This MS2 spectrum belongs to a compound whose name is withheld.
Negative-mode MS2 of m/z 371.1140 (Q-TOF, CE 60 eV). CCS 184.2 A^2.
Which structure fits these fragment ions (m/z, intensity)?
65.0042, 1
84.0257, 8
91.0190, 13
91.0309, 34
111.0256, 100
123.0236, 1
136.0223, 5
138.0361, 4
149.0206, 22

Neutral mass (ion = [M-H]-): 371.1140 + 1.0073 = 372.1213 Da.
Of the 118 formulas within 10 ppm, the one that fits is C16H16F4N4O2 (+0.9 ppm, RDBE 9).
Here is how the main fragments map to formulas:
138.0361 C7H5FNO-, loss of C9H10F3N3O
111.0256 C6H4FO-, loss of C10H11F3N4O
91.0190 C6H3O-, loss of C10H12F4N4O
Fragment-to-structure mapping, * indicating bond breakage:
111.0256 *Oc1c(*)cccc1F
Hit: 3-[1-ethyl-5-(trifluoromethyl)-1H-pyrazol-4-yl]-1-[(4S)-8-fluoro-3,4-dihydro-2H-1-benzopyran-4-yl]urea, C16H16F4N4O2, FC(F)(F)c1c(NC(=O)NC2CCOc3c(F)cccc32)cnn1CC
Remember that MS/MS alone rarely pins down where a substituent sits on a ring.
